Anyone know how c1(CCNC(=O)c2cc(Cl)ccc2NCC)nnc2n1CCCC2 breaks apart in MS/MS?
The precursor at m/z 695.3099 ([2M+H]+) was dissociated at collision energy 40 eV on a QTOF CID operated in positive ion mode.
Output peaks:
strong (>30%): 348.1593
medium (5-30%): 167.1303
weak (<5%): 193.1085
CCS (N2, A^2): 245.6
